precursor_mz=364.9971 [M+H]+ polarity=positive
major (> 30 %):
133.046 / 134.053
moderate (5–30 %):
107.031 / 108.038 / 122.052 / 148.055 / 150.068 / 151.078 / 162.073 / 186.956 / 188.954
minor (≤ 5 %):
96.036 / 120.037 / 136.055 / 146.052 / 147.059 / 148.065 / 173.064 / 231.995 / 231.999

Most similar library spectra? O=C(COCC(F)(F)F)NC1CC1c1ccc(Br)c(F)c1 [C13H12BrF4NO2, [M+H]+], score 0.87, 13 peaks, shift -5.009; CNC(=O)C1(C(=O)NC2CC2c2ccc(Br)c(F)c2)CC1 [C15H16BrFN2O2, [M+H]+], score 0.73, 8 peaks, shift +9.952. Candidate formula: C12H14BrFN2O3S. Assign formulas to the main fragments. 186.956 C7H5BrF+; 148.055 C9H7FN+; 146.052 C5H10N2OS+; 134.053 C9H7F+; 133.046 C9H6F+; 122.052 C8H7F+; 108.038 C7H5F+; 107.031 C7H4F+. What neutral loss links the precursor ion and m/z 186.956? C5H10N2O3S. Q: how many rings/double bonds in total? 6. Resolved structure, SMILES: CNS(=O)(=O)CC(=O)NC1CC1c1ccc(Br)c(F)c1. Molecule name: N-[(1R,2S)-2-(4-bromo-3-fluorophenyl)cyclopropyl]-2-(methylsulfamoyl)acetamide. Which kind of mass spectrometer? Bruker timsTOF Pro 2. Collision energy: 60 eV. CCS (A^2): 172.2.
